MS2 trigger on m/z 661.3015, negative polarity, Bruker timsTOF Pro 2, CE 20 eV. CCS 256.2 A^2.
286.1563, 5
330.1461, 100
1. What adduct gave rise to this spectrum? [2M-H]-
2. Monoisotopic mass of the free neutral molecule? 331.1532
3. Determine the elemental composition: C17H21N3O4
4. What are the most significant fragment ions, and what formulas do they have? 330.1461 C17H20N3O4-, 286.1563 C16H20N3O2-
5. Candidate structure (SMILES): COc1cc(NC(=O)CCc2c(C)nn(C)c2C)ccc1C(=O)O
